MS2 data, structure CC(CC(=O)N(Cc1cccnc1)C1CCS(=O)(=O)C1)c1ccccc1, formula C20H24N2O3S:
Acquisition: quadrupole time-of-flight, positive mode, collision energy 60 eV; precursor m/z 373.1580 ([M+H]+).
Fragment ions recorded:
(135.091 3%);(133.077 4%);(118.065 4%);(117.070 4%)
(107.063 4%);(105.070 100%);(103.055 10%);(94.065 8%)
(92.050 48%);(91.055 11%);(79.055 9%);(77.039 11%)
CCS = 185.4
